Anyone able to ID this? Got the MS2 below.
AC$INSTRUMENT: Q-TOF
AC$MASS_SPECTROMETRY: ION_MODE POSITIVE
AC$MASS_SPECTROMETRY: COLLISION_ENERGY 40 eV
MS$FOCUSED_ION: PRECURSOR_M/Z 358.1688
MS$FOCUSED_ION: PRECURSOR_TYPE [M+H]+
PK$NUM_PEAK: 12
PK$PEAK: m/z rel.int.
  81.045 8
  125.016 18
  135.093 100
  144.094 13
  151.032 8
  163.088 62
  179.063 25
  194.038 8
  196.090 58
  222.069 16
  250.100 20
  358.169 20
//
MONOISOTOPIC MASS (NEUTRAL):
357.1608
Can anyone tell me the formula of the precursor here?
C20H25ClN3O+
Which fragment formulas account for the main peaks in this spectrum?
250.100 C14H17ClNO+, 196.090 C11H15ClN+, 179.063 C11H12Cl+, 135.093 C8H11N2+, 125.016 C7H6Cl+
Write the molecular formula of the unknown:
C20H24ClN3O
Functional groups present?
amide, benzene ring, piperidine, pyrazole, aryl chloride
Candidate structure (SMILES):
CC1c2cn[nH]c2CCC1C(=O)N1CCC(c2ccc(Cl)cc2)CC1
Any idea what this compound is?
5-[4-(4-chlorophenyl)piperidine-1-carbonyl]-4-methyl-4,5,6,7-tetrahydro-1H-indazole
